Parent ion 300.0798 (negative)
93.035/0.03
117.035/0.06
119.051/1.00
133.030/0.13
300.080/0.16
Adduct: [M-H]-
Which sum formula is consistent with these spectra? C17H16ClNO2
Identify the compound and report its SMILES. Cc1ccc(Cl)cc1CNC(=O)C1COc2ccccc21
MS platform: Bruker timsTOF Pro 2
Collision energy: stepped 20/40/60 eV
Collision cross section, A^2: 172.4
